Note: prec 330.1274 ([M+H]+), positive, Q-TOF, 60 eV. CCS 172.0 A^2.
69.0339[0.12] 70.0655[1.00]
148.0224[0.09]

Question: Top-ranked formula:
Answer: C17H19N3O2S
Question: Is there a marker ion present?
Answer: 70.0655 = pyrrolinium (proline/pyrrolidine immonium)
Question: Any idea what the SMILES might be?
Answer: O=C(NCc1nc2ccccc2s1)C1CCCN1C(=O)C1CC1
